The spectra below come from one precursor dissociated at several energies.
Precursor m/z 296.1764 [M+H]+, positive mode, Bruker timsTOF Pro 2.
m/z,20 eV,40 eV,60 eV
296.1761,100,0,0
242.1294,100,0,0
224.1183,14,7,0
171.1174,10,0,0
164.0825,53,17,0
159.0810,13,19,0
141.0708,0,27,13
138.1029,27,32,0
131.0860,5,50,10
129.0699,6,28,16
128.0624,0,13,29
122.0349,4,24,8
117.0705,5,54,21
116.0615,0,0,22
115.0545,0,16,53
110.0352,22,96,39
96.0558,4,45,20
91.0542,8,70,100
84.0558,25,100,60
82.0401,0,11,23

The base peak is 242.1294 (C14H16N3O+) when the collision energy is low and 91.0542 (C7H7+) when it is high.
1. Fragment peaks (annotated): 242.1294 C14H16N3O+, 224.1183 C14H14N3+, 164.0825 C8H10N3O+, 159.0810 C11H11O+, 141.0708 C11H9+, 138.1029 C7H12N3+, 131.0860 C10H11+, 129.0699 C10H9+
2. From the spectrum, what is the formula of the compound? C18H21N3O
3. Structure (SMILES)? O=C(CC1CC1c1ccccc1)Nc1ccnn1CC1CC1
